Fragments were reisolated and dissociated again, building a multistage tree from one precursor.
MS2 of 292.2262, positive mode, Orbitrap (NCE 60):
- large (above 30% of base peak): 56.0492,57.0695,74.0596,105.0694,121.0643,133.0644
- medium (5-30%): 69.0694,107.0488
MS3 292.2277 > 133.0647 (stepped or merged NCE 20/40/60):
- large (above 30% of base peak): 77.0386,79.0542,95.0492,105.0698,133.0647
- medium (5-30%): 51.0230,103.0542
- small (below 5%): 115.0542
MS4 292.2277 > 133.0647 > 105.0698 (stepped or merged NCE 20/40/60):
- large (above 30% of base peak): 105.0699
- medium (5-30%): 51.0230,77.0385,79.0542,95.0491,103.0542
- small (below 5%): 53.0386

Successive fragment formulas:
C18H30NO2+ -(C9H21NO)-> C9H9O+ -(CO)-> C8H9+
{"adduct": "[M+H]+", "formula": "C18H29NO2", "class": "Benzenoids / Phenol ethers", "smiles": "CC(C)(C)NCC(O)COc1ccccc1C1CCCC1", "name": "penbutolol"}
